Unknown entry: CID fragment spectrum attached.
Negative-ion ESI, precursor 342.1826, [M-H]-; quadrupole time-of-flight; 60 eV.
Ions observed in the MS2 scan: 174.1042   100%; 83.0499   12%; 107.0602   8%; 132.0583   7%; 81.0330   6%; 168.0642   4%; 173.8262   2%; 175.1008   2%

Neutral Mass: 343.1896
Formula: C19H25N3O3
Rdbe: 9
Smiles: O=C(O)C1CN(c2cc(C3CC3)nc(C3CC3)n2)CC1C1CCOC1
